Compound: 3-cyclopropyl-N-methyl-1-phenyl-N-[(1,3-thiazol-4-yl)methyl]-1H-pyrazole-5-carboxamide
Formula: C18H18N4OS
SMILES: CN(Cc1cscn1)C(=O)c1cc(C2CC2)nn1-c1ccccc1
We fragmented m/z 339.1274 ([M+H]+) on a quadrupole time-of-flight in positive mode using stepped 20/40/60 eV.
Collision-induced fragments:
#mz,abundance,ion
339.128,34,C18H19N4OS+
308.086,31,C17H14N3OS+
211.088,100,C13H11N2O+
182.085,4,C12H10N2+
181.077,3,C12H9N2+
168.069,6,C11H8N2+
156.078,3,
155.063,5,
129.070,3,
117.057,3,
116.050,6,
98.006,11,C4H4NS+
89.039,3,
77.039,4,C6H5+
Ion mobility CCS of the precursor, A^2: 179.8
